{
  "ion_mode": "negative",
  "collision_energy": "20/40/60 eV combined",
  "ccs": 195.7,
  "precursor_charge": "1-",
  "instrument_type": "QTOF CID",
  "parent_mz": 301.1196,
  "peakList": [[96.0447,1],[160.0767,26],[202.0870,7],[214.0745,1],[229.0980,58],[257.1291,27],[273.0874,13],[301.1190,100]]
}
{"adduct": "[M-H]-", "neutral_mass": "302.1267", "precursor_ion": "C16H17N2O4-", "fragments": "257.1291 C15H17N2O2-, 229.0980 C13H13N2O2-, 160.0767 C10H10NO-", "neutral_losses": "CO2 (carbon dioxide) to 257.1291", "formula": "C16H18N2O4", "rdbe": "9", "groups": "carboxylic acid, amide, lactam, benzene ring", "smiles": "O=C(NC1(C(=O)O)CCC1)c1ccc(N2CCCC2=O)cc1", "name": "1-[4-(2-oxopyrrolidin-1-yl)benzamido]cyclobutane-1-carboxylic acid"}
